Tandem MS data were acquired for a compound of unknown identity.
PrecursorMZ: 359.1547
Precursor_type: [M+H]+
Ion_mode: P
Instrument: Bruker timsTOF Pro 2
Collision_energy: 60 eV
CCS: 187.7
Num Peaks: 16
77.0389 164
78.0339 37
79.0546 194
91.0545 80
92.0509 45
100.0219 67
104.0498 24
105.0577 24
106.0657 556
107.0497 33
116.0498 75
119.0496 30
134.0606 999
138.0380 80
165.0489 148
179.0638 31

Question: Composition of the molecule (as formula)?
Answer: C18H22N4O2S
Question: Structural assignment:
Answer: CC(=O)NC1(c2nc(C)cs2)CCN(Cc2cccc(C(N)=O)c2)C1
